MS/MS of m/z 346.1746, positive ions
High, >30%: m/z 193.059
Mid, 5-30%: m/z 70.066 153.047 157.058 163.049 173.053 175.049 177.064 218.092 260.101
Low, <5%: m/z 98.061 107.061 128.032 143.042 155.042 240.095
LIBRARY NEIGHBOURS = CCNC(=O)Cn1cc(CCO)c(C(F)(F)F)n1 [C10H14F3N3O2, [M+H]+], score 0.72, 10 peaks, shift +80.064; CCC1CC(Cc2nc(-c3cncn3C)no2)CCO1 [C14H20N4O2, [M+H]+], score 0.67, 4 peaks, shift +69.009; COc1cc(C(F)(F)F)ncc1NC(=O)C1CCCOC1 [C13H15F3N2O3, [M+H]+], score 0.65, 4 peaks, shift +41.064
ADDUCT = [M+H]+
CANDIDATE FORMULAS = C16H22F3N3O2 (+2.6 ppm), C21H25ClFN (+4.0 ppm), C17H28ClNO4 (-9.7 ppm); 47 CHNOPSFCl formulas within 10 ppm
FORMULA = C16H22F3N3O2
PRECURSOR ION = C16H23F3N3O2+
FRAGMENTS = 260.101 C11H13F3N3O+; 193.059 C7H8F3N2O+; 177.064 C7H8F3N2+; 175.049 C7H6F3N2+; 70.066 C4H8N+
RDBE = 6
SMILES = O=C(Cn1cc(CCO)c(C(F)(F)F)n1)N(C1CCCC1)C1CC1
INSTRUMENT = Bruker timsTOF Pro 2
COLLISION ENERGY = 40 eV
CCS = 181.8
